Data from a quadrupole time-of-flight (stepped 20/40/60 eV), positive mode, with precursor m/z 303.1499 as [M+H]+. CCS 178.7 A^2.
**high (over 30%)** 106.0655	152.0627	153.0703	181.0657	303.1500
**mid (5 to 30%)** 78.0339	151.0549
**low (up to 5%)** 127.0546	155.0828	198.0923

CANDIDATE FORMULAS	C17H19FN2O2 (-1.4 ppm), C20H18N2O (+2.4 ppm), C10H24FN2O5P (+6.4 ppm), C16H24ClFO2 (-7.5 ppm); 32 CHNOPSFCl formulas within 10 ppm
FORMULA	C20H18N2O
RDBE	13
SMILES	O=C(NCCc1ccccn1)c1ccc(-c2ccccc2)cc1
